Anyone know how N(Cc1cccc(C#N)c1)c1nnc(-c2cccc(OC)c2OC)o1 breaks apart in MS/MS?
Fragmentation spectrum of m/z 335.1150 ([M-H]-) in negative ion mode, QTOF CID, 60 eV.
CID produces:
  102.0349,"999" = C7H4N-
  91.0190,"487" = C6H3O-
  156.0570,"145" = C9H6N3-
  127.0298,"109" = C8H3N2-
  119.0163,"68"
  156.0517,"55"
